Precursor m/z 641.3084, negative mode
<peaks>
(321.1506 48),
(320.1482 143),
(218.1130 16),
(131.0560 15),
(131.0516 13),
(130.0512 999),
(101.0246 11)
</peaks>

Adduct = [2M-H]-
Formula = C17H23NO5
Rdbe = 7
Groups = carboxylic acid; amide; methoxy; benzene ring; morpholine
Smiles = COc1ccccc1CC(C)CC(=O)N1CCOC(C(=O)O)C1
Instrument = Bruker timsTOF Pro 2
Collision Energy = 60 eV
Ccs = 246.2
